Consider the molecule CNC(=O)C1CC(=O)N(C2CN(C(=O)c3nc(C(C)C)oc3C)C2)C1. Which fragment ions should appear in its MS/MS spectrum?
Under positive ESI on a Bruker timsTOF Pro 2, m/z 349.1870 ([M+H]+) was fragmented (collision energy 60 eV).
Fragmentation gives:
TALL (30-100%): 82.065 [C5H8N+], 110.024 [C5H4NO2+], 110.061 [C6H8NO+], 124.077 [C7H10NO+], 126.056 [C6H8NO2+], 152.072 [C8H10NO2+]
MEDIUM (5-30%): 68.014 [C3H2NO+], 68.050 [C4H6N+], 86.060 [C4H8NO+], 94.066 [C6H8N+], 96.081 [C6H10N+], 98.061 [C5H8NO+], 122.060 [C7H8NO+], 140.071 [C7H10NO2+]
SHORT (0-5%): 95.049 [C6H7O+], 114.056 [C5H8NO2+]
CCS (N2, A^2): 180.1
